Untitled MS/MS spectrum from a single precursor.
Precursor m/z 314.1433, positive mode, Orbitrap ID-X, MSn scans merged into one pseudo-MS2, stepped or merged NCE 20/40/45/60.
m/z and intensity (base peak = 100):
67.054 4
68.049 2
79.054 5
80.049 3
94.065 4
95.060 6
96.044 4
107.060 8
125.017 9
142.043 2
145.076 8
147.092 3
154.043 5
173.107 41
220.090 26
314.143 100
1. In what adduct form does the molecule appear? [M+H]+
2. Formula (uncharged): C16H19N5S
3. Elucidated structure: c1ccc(N2CC3CCN(c4nnc(C5CC5)s4)C3C2)nc1
